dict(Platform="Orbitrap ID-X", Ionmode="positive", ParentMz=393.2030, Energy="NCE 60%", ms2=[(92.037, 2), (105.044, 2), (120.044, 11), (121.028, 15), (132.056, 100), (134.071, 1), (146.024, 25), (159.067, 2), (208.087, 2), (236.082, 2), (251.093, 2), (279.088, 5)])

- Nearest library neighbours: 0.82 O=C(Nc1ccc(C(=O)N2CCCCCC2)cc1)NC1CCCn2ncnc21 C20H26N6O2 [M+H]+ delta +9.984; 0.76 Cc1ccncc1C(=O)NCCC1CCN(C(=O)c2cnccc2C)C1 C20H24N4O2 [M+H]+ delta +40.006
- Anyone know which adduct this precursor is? [M+H]+
- Predicted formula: C21H24N6O2
- Formula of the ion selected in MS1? C21H25N6O2+
- Interpreted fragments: 279.088 C15H11N4O2+, 146.024 C8H4NO2+, 132.056 C7H6N3+, 120.044 C7H6NO+
- Deduced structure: CCN1CCN(C(=O)c2ccc(NC(=O)c3nc(C)nc4[nH]ccc34)cc2)CC1
